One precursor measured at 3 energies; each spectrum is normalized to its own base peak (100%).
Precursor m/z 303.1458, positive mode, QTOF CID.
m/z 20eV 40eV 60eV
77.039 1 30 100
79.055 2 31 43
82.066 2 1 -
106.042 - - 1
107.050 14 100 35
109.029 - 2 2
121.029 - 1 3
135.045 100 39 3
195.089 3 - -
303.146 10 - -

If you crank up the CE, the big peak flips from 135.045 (C8H7O2+) to 77.039 (C6H5+).
{"adduct": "[M+H]+", "fragments": "135.045 C8H7O2+; 107.050 C7H7O+; 79.055 C6H7+; 77.039 C6H5+", "formula": "C15H18N4O3", "smiles": "O=C(c1ccoc1C1CC1)N1CCC(O)(Cn2ccnn2)C1", "name": "1-(2-cyclopropylfuran-3-carbonyl)-3-[(1H-1,2,3-triazol-1-yl)methyl]pyrrolidin-3-ol"}
